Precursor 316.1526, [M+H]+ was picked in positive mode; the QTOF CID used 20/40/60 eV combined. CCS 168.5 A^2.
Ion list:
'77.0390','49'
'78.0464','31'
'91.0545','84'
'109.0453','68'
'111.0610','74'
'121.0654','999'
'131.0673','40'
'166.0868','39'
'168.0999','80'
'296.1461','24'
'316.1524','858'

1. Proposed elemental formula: C16H20F3NO2
2. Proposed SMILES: COc1ccc(CC(=O)NC2CCCCC2C(F)(F)F)cc1
